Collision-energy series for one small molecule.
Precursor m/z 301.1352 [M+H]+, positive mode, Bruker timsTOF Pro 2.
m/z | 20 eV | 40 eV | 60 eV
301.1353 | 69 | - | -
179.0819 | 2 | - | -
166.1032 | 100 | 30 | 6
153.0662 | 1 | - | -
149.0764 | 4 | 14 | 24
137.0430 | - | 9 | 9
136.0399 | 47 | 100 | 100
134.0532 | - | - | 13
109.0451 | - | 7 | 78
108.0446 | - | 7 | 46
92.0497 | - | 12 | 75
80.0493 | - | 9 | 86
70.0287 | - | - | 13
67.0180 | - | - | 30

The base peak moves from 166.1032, C10H13FN+, at the lowest energy to 136.0399, C7H6NO2+, at the highest.
Peak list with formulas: 166.1032 C10H13FN+, 149.0764 C10H10F+, 136.0399 C7H6NO2+, 134.0532 C9H7F+, 109.0451 C7H6F+, 108.0446 C6H6NO+, 92.0497 C6H6N+, 80.0493 C5H6N+
Proposed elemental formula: C17H17FN2O2
Identify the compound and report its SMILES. Cc1cc(=O)c(C(=O)N2Cc3cc(F)ccc3CC2C)c[nH]1
